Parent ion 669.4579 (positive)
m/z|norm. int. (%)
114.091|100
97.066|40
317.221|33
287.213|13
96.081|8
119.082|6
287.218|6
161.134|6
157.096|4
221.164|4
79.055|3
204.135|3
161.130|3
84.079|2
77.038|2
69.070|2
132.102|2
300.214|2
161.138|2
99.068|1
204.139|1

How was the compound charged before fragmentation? [2M+H]+. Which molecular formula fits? C19H30N2O3. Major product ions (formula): 287.213 C18H27N2O+; 114.091 C6H12NO+; 97.066 C6H9O+. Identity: 3-[2-(4-ethylphenyl)-2-methylpropyl]-1-[(4-hydroxyoxan-4-yl)methyl]urea. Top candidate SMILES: CCc1ccc(C(C)(C)CNC(=O)NCC2(O)CCOCC2)cc1. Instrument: Bruker timsTOF Pro 2. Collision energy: 60 eV. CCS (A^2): 270.5.
